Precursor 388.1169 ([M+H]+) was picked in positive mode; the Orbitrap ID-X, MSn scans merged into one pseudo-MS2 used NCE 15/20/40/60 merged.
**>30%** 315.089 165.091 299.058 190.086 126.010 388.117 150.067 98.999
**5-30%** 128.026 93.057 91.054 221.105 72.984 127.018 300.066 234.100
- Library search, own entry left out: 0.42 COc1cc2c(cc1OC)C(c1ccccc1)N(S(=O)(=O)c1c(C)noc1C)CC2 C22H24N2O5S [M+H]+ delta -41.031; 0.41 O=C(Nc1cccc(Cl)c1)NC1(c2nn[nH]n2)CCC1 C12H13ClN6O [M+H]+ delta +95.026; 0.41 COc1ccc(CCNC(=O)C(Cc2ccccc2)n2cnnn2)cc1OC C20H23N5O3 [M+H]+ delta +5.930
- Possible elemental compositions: C14H23ClFNO8 (0.0 ppm), C17H18N5O4P (0.0 ppm), C18H18ClN5O3 (-0.5 ppm), C17H22ClNO7 (+3.0 ppm), C11H23ClFN7OS2 (+4.7 ppm); 65 CHNOPSFCl formulas within 5 ppm
- MolecularFormula: C18H18ClN5O3
- Note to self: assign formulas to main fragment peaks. 190.086 C11H12NO2+, 165.091 C10H13O2+, 91.054 C7H7+
- What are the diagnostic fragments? 91.054 = benzyl/tropylium
- Please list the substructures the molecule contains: amide, methoxy, benzene ring, aryl chloride
- Tentative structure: COc1ccc(CCNC(=O)c2nnn(-c3ccc(Cl)cc3)n2)cc1OC
